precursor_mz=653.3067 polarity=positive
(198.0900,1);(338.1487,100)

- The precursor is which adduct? [2M+Na]+
- MolecularFormula: C17H21N3O3
- Determine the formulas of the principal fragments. 338.1487 C17H21N3NaO3+
- SMILES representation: c1(CC(CNC(=O)C(C)n2cccn2)C(=O)O)cccc(C)c1
- Instrument: Bruker timsTOF Pro 2
- Collision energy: 40 eV
- CCS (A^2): 249.2
